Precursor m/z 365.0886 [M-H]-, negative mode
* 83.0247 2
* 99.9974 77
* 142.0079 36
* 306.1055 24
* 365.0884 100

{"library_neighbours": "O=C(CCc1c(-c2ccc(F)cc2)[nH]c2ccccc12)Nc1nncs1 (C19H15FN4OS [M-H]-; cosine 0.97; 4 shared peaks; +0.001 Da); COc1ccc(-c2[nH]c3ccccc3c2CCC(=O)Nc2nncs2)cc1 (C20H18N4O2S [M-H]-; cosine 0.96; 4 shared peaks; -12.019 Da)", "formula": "C19H15FN4OS", "fragments": "142.0079 C4H4N3OS-, 99.9974 C2H2N3S-", "name": "3-(5-fluoro-2-phenyl-1H-indol-3-yl)-N-(1,3,4-thiadiazol-2-yl)propanamide", "smiles": "O=C(CCc1c(-c2ccccc2)[nH]c2ccc(F)cc12)Nc1nncs1", "instrument": "Bruker timsTOF Pro 2", "collision_energy": "20 eV", "ccs": "187.0"}
